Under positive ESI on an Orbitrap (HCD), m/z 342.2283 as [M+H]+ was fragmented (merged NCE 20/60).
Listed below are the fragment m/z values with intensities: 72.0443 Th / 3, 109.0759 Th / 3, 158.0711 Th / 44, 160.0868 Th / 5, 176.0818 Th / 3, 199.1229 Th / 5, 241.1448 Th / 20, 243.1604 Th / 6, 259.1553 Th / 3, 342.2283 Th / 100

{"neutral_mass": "341.2216", "formula": "C19H27N5O", "rdbe": "9", "groups": "amide; aniline nitrogen; pyridine; piperidine; pyrimidine", "smiles": "CCN(CC)C(=O)c1nc(N2CCCCC2)c2c(C)cc(C)nc2n1", "name": "N,N-DIETHYL-5,7-DIMETHYL-4-(PIPERIDIN-1-YL)PYRIDO[2,3-D]PYRIMIDINE-2-CARBOXAMIDE"}
